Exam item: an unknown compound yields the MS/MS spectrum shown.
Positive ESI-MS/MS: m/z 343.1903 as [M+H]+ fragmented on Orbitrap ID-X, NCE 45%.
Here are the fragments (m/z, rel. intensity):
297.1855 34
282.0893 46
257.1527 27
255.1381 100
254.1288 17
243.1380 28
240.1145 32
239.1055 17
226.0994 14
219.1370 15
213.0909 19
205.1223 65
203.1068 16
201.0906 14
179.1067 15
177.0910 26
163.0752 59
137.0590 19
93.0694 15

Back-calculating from [M+H]+, 343.1903 - 1.0073 yields a neutral mass of 342.1830 Da.
A 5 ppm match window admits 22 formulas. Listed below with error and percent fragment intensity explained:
C21H26O4 -0.3 ppm, 86%
C14H26N6O2S -2.3 ppm, 84%
C14H23FN6O3 +4.3 ppm, 80%
Assigning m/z 257.1527 as C17H21O2+ works for C21H26O4; the same peak has no subformula in C14H26N6O2S.
C21H26O4 (-0.3 ppm, RDBE 9) gives the best fit to the product ions.
Breaking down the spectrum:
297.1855 C20H25O2+, loss of formic acid (or H2O + CO) (CH2O2)
257.1527 C17H21O2+, loss of C4H6O2
255.1381 C17H19O2+, loss of C4H8O2
243.1380 C16H19O2+, loss of C5H8O2
240.1145 C16H16O2+, loss of C5H11O2
205.1223 C13H17O2+, loss of C8H10O2
163.0752 C10H11O2+, loss of C11H16O2
What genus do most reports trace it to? Tripterygium
Output: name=Neotriptophenolide; formula=C21H26O4; smiles=COc1c(C(C)C)cc(O)c2c1CCC1C3=C(CCC21C)C(=O)OC3
